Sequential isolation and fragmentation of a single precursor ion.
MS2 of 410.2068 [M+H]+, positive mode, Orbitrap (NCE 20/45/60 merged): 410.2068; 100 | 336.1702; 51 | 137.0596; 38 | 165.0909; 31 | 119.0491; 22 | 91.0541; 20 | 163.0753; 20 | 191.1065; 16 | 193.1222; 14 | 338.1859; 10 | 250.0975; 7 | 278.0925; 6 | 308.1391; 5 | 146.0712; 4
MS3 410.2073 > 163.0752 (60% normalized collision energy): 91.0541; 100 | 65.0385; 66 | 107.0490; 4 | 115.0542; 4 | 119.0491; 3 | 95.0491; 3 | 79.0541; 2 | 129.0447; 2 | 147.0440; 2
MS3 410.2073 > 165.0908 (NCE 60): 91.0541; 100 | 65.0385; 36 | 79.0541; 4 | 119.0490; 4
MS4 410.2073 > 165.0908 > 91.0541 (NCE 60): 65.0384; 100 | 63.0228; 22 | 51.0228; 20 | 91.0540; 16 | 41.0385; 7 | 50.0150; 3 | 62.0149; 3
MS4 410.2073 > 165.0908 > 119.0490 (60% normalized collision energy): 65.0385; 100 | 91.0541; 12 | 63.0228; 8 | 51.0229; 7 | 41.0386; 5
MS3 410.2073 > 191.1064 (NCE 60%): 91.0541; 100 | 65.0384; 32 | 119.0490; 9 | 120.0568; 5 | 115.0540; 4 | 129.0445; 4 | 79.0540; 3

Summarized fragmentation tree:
C23H28N3O4+ -(C13H17N3O2)-> C10H11O2+
C23H28N3O4+ -(C13H15N3O2)-> C10H13O2+ -(C3H6O2)-> C7H7+
C23H28N3O4+ -(C13H15N3O2)-> C10H13O2+ -(C2H6O)-> C8H7O+
C23H28N3O4+ -(C11H13N3O2)-> C12H15O2+
Formula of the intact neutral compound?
C23H27N3O4
Which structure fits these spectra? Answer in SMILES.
CCOC(=O)c1nc(NCCc2ccc(OCC)c(OCC)c2)c2ccccc2n1
